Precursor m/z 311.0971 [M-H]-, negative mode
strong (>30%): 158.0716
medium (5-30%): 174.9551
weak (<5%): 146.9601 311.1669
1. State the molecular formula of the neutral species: C16H16N4OS
2. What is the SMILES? Cc1cc(-c2cccnc2)nn1CCNC(=O)c1ccsc1
3. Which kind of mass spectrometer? Orbitrap ID-X
4. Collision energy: 30% (normalized)
